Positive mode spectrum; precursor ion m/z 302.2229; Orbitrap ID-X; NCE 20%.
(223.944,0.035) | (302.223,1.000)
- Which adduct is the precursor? [M+H]+
- Formula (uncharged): C18H27N3O
